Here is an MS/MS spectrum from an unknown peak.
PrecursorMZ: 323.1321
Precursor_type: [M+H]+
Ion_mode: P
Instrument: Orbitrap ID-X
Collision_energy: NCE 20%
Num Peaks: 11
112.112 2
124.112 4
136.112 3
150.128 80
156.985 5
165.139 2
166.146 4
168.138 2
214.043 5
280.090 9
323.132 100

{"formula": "C17H20ClFN2O", "groups": "amide; tertiary amine; benzene ring; pyrrolidine; aryl fluoride; aryl chloride", "smiles": "O=C(c1ccc(F)cc1Cl)N1CC(N2CC3CCCC3C2)C1"}
